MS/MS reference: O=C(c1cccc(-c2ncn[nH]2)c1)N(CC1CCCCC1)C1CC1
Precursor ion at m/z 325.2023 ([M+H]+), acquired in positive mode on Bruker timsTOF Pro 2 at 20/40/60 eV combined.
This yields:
#m/z,intensidade %,atribuição
172.052,100,C9H6N3O+
144.057,48,C8H6N3+
117.046,13,
325.203,7,C19H25N4O+
90.035,6,C6H4N+
